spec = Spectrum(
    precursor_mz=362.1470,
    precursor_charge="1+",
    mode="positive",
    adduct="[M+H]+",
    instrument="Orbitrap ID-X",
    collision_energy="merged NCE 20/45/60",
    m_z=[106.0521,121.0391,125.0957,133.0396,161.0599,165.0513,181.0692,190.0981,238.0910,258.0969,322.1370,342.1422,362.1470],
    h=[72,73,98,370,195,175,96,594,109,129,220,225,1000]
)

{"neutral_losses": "FH (hydrogen fluoride) to 342.1422", "formula": "C19H18F3N3O", "smiles": "O=C(NC1CC1)c1ccc(N2CCc3cccc(C(F)(F)F)c3C2)nc1"}
